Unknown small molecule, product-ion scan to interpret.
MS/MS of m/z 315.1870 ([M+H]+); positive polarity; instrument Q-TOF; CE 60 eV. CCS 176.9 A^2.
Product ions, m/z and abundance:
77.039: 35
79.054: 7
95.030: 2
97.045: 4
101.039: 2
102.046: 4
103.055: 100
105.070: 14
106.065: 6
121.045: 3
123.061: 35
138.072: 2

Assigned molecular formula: C19H23FN2O. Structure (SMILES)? c1cc(F)ccc1C(C)N(CC)C(=O)CC(N)c1ccccc1.
